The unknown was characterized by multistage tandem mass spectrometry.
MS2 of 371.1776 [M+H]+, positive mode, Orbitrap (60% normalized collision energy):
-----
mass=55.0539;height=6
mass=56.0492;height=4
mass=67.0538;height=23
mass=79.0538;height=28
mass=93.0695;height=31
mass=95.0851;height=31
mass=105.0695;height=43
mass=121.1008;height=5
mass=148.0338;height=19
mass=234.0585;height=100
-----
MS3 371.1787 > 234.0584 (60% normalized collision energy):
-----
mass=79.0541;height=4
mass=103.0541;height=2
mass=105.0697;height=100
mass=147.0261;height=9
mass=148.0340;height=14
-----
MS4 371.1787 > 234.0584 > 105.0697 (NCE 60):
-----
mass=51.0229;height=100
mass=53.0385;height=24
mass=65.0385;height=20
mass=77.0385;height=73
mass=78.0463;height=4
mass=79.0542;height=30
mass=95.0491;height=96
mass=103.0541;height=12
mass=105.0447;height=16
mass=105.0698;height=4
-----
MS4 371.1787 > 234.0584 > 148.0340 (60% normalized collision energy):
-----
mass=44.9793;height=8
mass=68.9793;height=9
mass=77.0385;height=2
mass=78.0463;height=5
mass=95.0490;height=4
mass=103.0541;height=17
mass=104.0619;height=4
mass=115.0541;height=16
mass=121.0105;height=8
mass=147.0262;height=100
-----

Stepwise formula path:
C21H27N2O2S+ -(C9H15N)-> C12H12NO2S+ -(C4H3NO2S)-> C8H9+
Molecular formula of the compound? C21H26N2O2S
Any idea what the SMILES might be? Cc1ccc(Cc2nc(C(=O)NC3CCOC4(CCCC4)C3)cs2)cc1
